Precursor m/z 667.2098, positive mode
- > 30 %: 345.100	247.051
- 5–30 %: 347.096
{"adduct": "[2M+Na]+", "neutral_mass": "322.1100", "formula": "C14H18N4O3S", "precursor_ion": "C28H36N8NaO6S2+", "smiles": "CCc1noc(CN2CCCc3ccc(S(N)(=O)=O)cc32)n1", "instrument": "Bruker timsTOF Pro 2", "collision_energy": "40 eV", "ccs": "240.7"}
